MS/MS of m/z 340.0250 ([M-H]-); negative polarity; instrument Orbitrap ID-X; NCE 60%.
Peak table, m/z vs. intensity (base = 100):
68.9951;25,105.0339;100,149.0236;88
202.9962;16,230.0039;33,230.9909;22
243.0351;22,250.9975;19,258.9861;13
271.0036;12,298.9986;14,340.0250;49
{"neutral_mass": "341.0333", "fragments": "243.0351 C13H9NO2S-, 68.9951 CF3-", "formula": "C15H10F3NO3S", "rdbe": "10", "smiles": "Cc1nc(-c2c(C(F)(F)F)oc3cc(O)cc(C)c3c2=O)cs1"}
